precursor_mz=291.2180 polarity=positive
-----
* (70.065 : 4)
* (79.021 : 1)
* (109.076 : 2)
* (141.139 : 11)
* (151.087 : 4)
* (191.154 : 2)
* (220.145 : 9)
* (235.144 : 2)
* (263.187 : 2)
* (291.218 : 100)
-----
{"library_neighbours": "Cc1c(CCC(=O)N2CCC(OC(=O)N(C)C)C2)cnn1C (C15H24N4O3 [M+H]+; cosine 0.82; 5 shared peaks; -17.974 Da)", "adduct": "[M+H]+", "formula": "C16H26N4O", "precursor_ion": "C16H27N4O+", "fragments": "220.145 C12H18N3O+; 151.087 C8H11N2O+; 141.139 C8H17N2+", "smiles": "Cc1n[nH]c(C)c1CCC(=O)N1CCC(N2CCCC2)C1", "instrument": "Orbitrap ID-X", "collision_energy": "NCE 20%"}
